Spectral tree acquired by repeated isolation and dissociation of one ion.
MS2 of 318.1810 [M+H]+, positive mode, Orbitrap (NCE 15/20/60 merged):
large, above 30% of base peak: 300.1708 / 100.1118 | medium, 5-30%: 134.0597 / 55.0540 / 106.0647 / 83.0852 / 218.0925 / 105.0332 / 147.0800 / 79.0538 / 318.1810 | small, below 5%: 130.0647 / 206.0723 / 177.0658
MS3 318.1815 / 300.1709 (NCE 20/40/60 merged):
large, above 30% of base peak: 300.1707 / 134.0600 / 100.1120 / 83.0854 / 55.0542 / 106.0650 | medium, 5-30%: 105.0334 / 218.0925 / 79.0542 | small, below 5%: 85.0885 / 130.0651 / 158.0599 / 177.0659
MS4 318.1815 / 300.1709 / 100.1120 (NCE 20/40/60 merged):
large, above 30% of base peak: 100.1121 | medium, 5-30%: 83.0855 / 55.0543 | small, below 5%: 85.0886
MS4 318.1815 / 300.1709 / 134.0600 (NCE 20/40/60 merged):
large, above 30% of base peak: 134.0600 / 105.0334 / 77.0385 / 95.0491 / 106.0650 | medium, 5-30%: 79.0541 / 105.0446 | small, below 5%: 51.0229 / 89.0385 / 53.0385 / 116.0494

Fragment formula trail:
C17H24N3O3+, minus H2O gives C17H22N3O2+, minus C11H8N2O2 gives C6H14N+
formula: C17H23N3O3
smiles: Cc1noc(-c2ccccc2)c1NC(=O)NC(C)(C)C(C)(C)O
